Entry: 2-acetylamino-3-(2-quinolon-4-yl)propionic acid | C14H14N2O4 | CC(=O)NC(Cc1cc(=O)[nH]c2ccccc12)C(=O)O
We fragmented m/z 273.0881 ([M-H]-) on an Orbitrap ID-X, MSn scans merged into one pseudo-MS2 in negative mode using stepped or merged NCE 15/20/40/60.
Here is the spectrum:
strong (>30%): 170.0609 58.0296
medium (5-30%): 142.0662 41.9983 229.0974
weak (<5%): 158.0611 116.0506
